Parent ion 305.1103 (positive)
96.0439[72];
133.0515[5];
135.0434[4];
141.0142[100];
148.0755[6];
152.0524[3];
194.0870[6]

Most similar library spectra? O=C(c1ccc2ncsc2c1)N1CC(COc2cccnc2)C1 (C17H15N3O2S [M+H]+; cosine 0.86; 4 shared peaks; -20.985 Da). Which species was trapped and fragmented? [M+H]+. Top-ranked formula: C16H14F2N2O2. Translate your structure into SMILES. O=C(c1c(F)cccc1F)N1CC(COc2cccnc2)C1. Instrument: Orbitrap ID-X. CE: 45% (normalized).
